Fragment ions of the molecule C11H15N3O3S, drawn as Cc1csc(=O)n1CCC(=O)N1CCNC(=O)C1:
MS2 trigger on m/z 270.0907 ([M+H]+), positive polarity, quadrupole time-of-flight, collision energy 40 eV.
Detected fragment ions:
170.0280,15  155.0826,8  128.0165,11  127.0869,6  116.0171,100  100.0223,12  99.0558,7  98.0605,39
CCS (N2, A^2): 160.6
